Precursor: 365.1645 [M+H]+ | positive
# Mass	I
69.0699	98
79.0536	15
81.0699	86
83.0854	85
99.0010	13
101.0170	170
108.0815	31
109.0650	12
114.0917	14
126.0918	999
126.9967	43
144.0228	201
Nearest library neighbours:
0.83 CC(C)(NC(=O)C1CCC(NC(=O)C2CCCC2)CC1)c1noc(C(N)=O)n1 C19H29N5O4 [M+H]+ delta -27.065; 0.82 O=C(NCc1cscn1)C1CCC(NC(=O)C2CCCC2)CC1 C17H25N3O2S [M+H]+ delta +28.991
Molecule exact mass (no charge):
364.1569
Molecular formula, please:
C17H24N4O3S
Looking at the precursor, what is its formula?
C17H25N4O3S+
Which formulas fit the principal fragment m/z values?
144.0228 C4H6N3OS+, 126.9967 C4H3N2OS+, 126.0918 C7H12NO+, 108.0815 C7H10N+, 101.0170 C3H5N2S+, 83.0854 C6H11+, 81.0699 C6H9+, 69.0699 C5H9+
Report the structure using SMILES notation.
NC(=O)c1cnc(NC(=O)C2CCC(NC(=O)C3CCCC3)CC2)s1
Known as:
2-(4-cyclopentaneamidocyclohexaneamido)-1,3-thiazole-5-carboxamide
Instrument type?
Bruker timsTOF Pro 2
Which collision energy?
60 eV
Collision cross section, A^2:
188.8
